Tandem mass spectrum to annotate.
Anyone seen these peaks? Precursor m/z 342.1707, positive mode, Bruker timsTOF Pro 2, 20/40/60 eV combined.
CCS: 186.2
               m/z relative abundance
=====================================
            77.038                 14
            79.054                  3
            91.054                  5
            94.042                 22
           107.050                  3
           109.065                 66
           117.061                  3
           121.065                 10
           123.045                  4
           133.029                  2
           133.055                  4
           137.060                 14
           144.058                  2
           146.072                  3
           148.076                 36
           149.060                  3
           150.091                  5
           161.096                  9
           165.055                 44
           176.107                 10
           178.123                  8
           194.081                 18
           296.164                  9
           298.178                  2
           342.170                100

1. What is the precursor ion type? [M+H]+
2. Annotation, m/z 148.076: C9H10NO+
3. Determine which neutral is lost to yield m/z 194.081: C10H12O
4. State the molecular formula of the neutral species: C20H23NO4
5. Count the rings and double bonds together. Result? 10
6. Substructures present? carboxylic acid, methoxy, tertiary amine, benzene ring, pyrrolidine
7. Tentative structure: c1(OC)ccc(C2CCN(C(C(=O)O)c3cccc(OC)c3)C2)cc1
